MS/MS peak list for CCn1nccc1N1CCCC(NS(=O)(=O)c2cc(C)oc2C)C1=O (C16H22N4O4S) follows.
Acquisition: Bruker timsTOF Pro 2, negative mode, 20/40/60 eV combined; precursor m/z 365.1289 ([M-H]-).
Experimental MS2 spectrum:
365.130, 100 <C16H21N4O4S->
337.135, 18 <C15H21N4O3S->
207.125, 3 <C10H15N4O->
179.130, 7 <C9H15N4->
177.114, 2
174.023, 16 <C6H8NO3S->
159.012, 29 <C6H7O3S->
151.099, 2 <C7H11N4->
95.050, 32 <C6H7O->
82.041, 9 <C3H4N3->
79.981, 10 <H2NO2S->
63.963, 3 <O2S->
